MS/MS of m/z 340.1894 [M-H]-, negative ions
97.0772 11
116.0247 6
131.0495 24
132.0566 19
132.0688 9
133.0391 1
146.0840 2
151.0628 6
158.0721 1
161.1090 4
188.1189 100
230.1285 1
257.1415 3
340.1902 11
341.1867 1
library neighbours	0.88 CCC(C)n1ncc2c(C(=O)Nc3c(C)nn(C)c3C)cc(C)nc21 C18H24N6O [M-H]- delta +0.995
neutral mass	341.1964
candidate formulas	C19H26F3NO (+0.1 ppm), C14H32NO6P (-0.1 ppm), C17H23N7O (+0.8 ppm); 32 CHNOPSFCl formulas within 10 ppm
formula	C17H23N7O
precursor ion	C17H22N7O-
fragments	188.1189 C11H14N3-; 151.0628 C6H7N4O-; 132.0566 C7H6N3-
smiles	CCC(C)n1ncc2c(C(=O)NC(C)c3nncn3C)cc(C)nc21
instrument	Bruker timsTOF Pro 2
collision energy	40 eV
ccs	191.8
